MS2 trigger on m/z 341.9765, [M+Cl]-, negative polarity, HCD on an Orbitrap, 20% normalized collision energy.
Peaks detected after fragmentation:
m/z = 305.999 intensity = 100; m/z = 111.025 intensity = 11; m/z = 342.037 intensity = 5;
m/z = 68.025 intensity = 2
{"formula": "C11H10BrN5O", "fragments": "305.999 C11H9BrN5O-", "neutral_losses": "ClH (hydrogen chloride) to 305.999", "smiles": "c1c(Br)cccc1C=NNC(=O)Cn1cncn1"}
